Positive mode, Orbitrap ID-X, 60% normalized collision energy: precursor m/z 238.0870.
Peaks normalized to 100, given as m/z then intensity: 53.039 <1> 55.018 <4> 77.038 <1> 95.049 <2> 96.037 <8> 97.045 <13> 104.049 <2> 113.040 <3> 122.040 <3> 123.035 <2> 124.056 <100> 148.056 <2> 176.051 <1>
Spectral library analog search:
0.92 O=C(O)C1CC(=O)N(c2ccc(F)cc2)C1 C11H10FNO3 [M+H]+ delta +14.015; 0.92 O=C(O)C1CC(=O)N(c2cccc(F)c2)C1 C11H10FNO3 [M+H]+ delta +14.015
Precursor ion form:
[M+H]+
Neutral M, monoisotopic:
237.0801
Formula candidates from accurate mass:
C10H14F3NS (-0.8 ppm), C9H17Cl2N3 (-1.0 ppm), C12H12FNO3 (-1.7 ppm); 8 CHNOPSFCl formulas within 5 ppm
Based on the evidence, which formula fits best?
C12H12FNO3
Q: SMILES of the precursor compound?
OC(=O)C1CCC(=O)N(c2cccc(F)c2)C1
